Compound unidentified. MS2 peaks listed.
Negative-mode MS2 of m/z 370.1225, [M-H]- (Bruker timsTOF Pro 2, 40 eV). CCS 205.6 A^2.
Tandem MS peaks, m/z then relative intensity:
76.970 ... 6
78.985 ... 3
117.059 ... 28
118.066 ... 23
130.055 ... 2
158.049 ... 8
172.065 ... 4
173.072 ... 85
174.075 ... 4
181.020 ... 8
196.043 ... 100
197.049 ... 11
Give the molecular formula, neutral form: C19H21N3O3S. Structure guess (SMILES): c1(C2CC2)nc2ccc(NC(C)c3ccc(NS(C)(=O)=O)cc3)cc2o1.
